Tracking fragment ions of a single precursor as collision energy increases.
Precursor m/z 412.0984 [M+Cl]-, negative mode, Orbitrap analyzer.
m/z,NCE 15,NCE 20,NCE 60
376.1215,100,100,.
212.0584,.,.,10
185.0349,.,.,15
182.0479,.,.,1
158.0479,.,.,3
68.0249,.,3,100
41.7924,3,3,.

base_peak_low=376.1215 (C20H15FN5O2-); base_peak_high=68.0249 (C2H2N3-)
1. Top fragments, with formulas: 376.1215 C20H15FN5O2-; 185.0349 C10H5N2O2-; 68.0249 C2H2N3-
2. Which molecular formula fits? C20H16FN5O2
3. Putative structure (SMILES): Fc1ccc(Oc2ccc(NC(=O)CCn3ccnn3)c3cnccc23)cc1
